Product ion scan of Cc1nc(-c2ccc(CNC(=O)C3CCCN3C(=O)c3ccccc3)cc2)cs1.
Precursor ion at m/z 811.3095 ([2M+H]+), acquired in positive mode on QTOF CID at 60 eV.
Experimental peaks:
202.0872, 0.245 <C12H12NO2+>
188.0535, 0.436 <C11H10NS+>
174.0919, 1.000 <C11H12NO+>
105.0338, 0.358 <C7H5O+>
Collision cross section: 276.1
